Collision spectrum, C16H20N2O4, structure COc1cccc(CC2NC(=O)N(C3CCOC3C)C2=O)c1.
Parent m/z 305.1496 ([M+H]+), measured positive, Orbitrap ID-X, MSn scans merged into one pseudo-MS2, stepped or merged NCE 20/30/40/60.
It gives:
+++ (> 30 %): [150.0913, 176.0706, 287.1392, 158.0599]
++ (5–30 %): [259.1441, 305.1487, 91.0541, 118.0650, 121.0647, 221.0921, 133.0521, 110.0600, 85.0646, 84.0806, 161.0470, 119.0729, 108.0569, 90.0464, 275.1393, 115.0416]
